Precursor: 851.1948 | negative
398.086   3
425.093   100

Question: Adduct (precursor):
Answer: [2M-H]-
Question: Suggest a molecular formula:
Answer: C20H18N4O5S
Question: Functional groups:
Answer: amide, nitrile, sulfonamide, benzene ring
Question: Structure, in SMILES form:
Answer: Cc1noc(NS(=O)(=O)c2ccc(NC(=O)COc3ccc(C#N)cc3)cc2)c1C
Question: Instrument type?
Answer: Bruker timsTOF Pro 2
Question: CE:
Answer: 40 eV
Question: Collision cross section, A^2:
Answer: 284.3
